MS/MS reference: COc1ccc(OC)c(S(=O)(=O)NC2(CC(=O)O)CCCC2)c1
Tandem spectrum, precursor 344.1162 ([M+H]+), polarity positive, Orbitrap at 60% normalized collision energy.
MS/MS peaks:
154.0506; 26 / 137.0602; 24 / 125.0601; 564 / 122.0366; 31 / 109.0651; 465 / 107.0495; 66 / 105.0338; 43 / 95.0494; 999 / 94.0416; 244 / 92.0259; 277 / 91.0544; 24 / 81.0701; 337 / 79.0544; 434 / 77.0387; 147 / 67.0543; 226 / 65.0387; 29 / 53.0387; 90 / 51.0231; 24
